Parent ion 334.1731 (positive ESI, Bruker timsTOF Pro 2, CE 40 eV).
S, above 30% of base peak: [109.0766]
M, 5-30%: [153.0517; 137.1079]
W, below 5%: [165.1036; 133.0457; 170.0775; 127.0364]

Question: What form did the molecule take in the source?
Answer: [M+H]+
Question: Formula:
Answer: C18H21F2N3O
Question: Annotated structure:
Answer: Cc1n[nH]c(C)c1CC(C)C(=O)NC1CC1c1ccc(F)cc1F
